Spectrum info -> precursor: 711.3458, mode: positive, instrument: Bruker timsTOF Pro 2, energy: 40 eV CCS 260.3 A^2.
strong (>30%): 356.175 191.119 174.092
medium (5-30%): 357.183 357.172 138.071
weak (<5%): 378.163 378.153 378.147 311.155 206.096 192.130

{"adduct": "[2M+H]+", "neutral_mass": "355.1696", "formula": "C20H22FN3O2", "precursor_ion": "C40H45F2N6O4+", "fragments": "138.071 C8H9FN+", "groups": "amide, aniline nitrogen, benzene ring, aryl fluoride", "smiles": "Cc1cc(F)ccc1NCC(=O)NCc1cccc(NC(=O)C2CC2)c1"}
